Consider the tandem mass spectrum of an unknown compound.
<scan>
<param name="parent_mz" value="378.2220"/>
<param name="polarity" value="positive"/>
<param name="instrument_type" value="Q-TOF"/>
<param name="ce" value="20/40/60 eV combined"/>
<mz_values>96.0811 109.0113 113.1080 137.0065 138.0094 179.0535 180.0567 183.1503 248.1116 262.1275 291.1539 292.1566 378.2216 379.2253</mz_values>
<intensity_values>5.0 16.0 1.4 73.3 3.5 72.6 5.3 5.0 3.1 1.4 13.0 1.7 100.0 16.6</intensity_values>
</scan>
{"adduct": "[M+H]+", "formula": "C20H31N3O2S", "smiles": "CCCNC(=O)CN1CCC(NC(=O)c2ccc(SC(C)C)cc2)CC1"}
